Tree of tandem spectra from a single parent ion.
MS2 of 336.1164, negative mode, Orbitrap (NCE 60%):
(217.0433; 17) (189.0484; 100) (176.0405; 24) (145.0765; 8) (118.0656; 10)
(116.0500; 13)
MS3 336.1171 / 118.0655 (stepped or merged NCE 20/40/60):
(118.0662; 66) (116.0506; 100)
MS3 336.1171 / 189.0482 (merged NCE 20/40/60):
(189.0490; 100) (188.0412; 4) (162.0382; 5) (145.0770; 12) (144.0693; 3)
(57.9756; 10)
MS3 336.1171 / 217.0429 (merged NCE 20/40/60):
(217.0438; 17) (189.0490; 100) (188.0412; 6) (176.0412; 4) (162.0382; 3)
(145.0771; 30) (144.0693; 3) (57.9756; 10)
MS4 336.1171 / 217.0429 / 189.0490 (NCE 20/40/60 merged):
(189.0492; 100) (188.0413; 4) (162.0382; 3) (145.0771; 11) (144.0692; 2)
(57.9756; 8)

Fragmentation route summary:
C19H18N3OS-, minus C11H10N2OS gives C8H8N-
C19H18N3OS-, minus C9H9NO gives C10H9N2S-
C19H18N3OS-, minus C8H9N gives C11H9N2OS-, minus CO gives C10H9N2S-
Adduct: [M-H]-
Formula: C19H19N3OS
Smiles: Cc1cc2nc(SCC(=O)N3CCc4ccccc43)[nH]c2cc1C
Name: 2-(2,3-dihydro-1H-indol-1-yl)-2-oxoethyl 5,6-dimethyl-1H-benzimidazol-2-yl sulfide
